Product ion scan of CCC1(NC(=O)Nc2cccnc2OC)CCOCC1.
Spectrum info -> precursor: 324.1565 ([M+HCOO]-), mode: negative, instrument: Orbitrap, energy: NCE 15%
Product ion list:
peak 44.9977 / 1000, peak 123.0561 / 408, peak 278.1511 / 572
